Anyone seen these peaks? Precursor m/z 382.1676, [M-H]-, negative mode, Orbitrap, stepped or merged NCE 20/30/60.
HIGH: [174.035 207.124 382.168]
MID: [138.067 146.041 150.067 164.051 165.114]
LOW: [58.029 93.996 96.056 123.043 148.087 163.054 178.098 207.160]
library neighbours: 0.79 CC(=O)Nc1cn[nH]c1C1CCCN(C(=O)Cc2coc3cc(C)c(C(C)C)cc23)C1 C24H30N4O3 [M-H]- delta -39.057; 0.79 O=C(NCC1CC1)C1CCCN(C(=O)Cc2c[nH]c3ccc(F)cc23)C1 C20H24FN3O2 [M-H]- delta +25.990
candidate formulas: C17H28F3NO3S (+1.8 ppm), C20H22FN5O2 (-2.3 ppm), C14H27ClFN5O4 (+3.4 ppm), C22H26ClN3O (-4.1 ppm); 35 CHNOPSFCl formulas within 5 ppm
formula: C20H22FN5O2
fragments: 207.124 C10H15N4O-; 165.114 C8H13N4-; 138.067 C6H8N3O-
smiles: CC(=O)Nc1cn[nH]c1C1CCCN(C(=O)Cc2c[nH]c3cc(F)ccc23)C1
